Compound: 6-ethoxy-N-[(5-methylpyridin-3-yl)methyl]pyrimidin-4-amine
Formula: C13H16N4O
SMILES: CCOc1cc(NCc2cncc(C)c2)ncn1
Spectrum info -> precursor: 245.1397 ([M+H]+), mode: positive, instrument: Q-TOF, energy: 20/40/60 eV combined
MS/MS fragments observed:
```
77.039(29) (C6H5+)
78.034(3) (C5H4N+)
79.055(18)
92.050(10) (C6H6N+)
94.065(9) (C6H8N+)
106.066(76) (C7H8N+)
107.073(41) (C7H9N+)
133.076(8)
145.076(8)
173.071(15)
217.109(32) (C11H13N4O+)
245.140(100) (C13H17N4O+)
```
